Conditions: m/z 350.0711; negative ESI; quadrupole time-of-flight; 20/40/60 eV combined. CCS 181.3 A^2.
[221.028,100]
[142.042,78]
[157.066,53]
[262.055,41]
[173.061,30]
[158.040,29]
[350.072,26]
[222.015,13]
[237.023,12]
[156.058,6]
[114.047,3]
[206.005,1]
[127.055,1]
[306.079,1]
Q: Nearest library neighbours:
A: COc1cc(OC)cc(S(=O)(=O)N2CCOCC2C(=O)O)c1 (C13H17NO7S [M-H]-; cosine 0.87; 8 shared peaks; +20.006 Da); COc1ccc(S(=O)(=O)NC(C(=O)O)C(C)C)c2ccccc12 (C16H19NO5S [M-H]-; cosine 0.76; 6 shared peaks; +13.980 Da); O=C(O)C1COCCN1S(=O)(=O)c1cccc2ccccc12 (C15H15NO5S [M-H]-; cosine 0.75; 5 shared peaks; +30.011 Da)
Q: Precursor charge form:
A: [M-H]-
Q: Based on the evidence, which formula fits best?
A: C16H17NO6S
Q: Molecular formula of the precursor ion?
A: C16H16NO6S-
Q: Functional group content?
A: carboxylic acid; methoxy; sulfonamide; benzene ring; morpholine
Q: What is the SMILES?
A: COc1ccc(S(=O)(=O)N2CCOCC2C(=O)O)c2ccccc12
Q: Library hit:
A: 4-[(4-methoxynaphthalen-1-yl)sulfonyl]morpholine-3-carboxylic acid
